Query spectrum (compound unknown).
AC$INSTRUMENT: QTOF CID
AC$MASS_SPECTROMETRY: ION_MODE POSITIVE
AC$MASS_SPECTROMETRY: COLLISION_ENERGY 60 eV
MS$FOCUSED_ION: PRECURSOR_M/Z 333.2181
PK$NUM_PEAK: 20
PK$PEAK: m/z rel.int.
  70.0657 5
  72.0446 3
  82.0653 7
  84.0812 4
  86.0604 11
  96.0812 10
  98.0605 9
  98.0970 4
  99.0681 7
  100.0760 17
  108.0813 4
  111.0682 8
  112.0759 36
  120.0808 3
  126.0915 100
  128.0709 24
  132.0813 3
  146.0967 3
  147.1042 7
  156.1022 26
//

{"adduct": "[M+H]+", "formula": "C19H28N2O3", "groups": "amide, tertiary amine, benzene ring, morpholine", "smiles": "Cc1cccc(C(C)C)c1NC(=O)CN1CCOC2COCCC21"}
